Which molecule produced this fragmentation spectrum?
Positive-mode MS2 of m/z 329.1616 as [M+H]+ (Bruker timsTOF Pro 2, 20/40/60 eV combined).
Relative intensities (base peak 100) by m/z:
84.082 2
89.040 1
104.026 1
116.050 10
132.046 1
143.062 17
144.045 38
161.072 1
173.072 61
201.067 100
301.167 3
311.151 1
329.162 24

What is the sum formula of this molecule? C17H20N4O3. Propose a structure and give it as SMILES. Cc1nc2ccccc2c(=O)n1CC(=O)N1CCCNC(=O)C1C.
